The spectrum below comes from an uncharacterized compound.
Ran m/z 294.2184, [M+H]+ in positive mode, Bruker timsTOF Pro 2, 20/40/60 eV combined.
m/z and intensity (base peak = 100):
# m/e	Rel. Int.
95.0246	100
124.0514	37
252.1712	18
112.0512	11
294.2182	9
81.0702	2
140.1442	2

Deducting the [M+H]+ adduct from the precursor gives 294.2184 - 1.0073 = 293.2111 Da.
Candidates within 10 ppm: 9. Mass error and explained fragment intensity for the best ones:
C9H27N9S +0.4 ppm, 35%
C16H27N3O2 +2.7 ppm, 100%
C14H32NO3P -2.9 ppm, 99%
C15H32ClNO2 -3.5 ppm, 91%
C11H28ClN7 +5.6 ppm, 92%
Formula C16H27N3O2 matches the most product ion signal (+2.7 ppm, 5 rings plus double bonds).
Working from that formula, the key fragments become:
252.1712 C13H22N3O2+, loss of propene (C3H6)
124.0514 C5H6N3O+, loss of C11H22O
112.0512 C4H6N3O+, loss of C12H22O
95.0246 C4H3N2O+, loss of C12H25NO
Matched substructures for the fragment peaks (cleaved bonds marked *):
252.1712 *n1nccc1C(=O)NCC1CCOC1C(C)(C)C
124.0514 *CNC(=O)c1ccnn1*
112.0512 *NC(=O)c1ccnn1*
95.0246 *C(=O)c1ccnn1*
ID: CC(C)n1nccc1C(=O)NCC1CCOC1C(C)(C)C  FORMULA: C16H27N3O2
